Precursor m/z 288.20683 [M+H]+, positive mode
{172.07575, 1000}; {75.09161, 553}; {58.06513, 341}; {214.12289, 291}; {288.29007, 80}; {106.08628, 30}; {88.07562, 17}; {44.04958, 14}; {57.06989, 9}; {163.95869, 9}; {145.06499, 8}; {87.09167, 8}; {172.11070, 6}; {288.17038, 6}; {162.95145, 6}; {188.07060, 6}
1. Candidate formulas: C17H25N3O (-0.7 ppm), C10H22FN9 (+4.6 ppm), C14H26FN3O2 (-4.7 ppm); 5 CHNOPSFCl formulas within 5 ppm
2. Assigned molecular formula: C17H25N3O
3. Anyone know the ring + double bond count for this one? 7
4. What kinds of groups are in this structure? primary amine, tertiary amine, benzene ring
5. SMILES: CC(C)Oc1ccc(-c2c[nH]cc2CN(C)CCN)cc1
6. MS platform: Orbitrap ID-X
7. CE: 30% (normalized)
